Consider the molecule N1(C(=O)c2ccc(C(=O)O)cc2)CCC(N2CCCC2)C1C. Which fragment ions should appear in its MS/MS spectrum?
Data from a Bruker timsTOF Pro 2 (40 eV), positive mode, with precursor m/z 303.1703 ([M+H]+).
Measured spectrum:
peak      m/z       I         Ion
1         121.029   16        C7H5O2+
2         138.128   10        C9H16N+
3         149.024   100       C8H5O3+
